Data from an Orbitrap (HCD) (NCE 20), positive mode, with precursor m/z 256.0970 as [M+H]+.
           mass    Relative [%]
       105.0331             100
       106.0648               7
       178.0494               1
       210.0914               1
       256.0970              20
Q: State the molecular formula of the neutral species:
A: C15H13NO3
Q: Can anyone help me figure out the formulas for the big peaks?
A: 106.0648 C7H8N+, 105.0331 C7H5O+
Q: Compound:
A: Ketorolac
Q: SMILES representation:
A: O=C(c1ccccc1)c1ccc2n1CCC2C(=O)O
